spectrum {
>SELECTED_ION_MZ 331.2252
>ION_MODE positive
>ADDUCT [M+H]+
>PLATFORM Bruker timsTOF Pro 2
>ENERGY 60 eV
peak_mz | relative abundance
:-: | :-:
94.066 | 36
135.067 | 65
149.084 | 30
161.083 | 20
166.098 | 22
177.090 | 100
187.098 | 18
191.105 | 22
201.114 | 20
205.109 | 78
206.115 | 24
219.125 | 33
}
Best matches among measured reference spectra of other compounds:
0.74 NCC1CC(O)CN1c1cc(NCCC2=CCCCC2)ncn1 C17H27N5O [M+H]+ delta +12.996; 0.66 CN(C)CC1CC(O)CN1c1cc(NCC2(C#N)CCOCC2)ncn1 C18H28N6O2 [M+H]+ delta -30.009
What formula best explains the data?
C17H26N6O
Annotate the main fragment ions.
219.125 C11H15N4O+; 205.109 C10H13N4O+; 201.114 C11H13N4+; 166.098 C8H12N3O+; 161.083 C8H9N4+; 149.084 C7H9N4+; 135.067 C6H7N4+; 94.066 C6H8N+
Structure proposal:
CN(C)CC1CC(O)CN1c1cc(NCCn2cccc2)ncn1
